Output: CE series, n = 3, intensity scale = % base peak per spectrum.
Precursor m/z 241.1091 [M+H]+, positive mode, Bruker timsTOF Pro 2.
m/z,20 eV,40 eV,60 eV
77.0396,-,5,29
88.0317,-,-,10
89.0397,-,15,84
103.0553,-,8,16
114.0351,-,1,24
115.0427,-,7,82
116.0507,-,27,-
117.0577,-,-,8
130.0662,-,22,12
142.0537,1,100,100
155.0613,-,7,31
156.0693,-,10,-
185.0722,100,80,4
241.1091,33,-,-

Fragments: 156.0693 C10H8N2+, 155.0613 C10H7N2+, 142.0537 C9H6N2+, 77.0396 C6H5+
Formula: C13H12N4O
Smiles: Cc1noc(-c2cc(C)n(-c3ccccc3)n2)n1
